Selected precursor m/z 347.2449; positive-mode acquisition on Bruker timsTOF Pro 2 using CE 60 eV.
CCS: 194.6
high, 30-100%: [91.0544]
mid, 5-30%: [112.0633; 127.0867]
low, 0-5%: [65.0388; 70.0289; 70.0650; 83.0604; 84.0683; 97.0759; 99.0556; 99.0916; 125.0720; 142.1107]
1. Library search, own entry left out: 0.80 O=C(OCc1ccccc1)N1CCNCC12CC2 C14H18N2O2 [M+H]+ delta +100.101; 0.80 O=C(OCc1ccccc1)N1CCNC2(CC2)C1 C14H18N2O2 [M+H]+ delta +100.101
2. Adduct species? [M+H]+
3. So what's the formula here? C19H30N4O2
4. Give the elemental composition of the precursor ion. C19H31N4O2+
5. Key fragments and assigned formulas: 127.0867 C6H11N2O+; 112.0633 C5H8N2O+; 97.0759 C5H9N2+; 91.0544 C7H7+; 83.0604 C4H7N2+
6. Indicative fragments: 91.0544 = benzyl/tropylium
7. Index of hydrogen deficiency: 7
8. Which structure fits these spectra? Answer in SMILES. O=C(N1CCN(CCCO)CC1)N1CCN(Cc2ccccc2)CC1
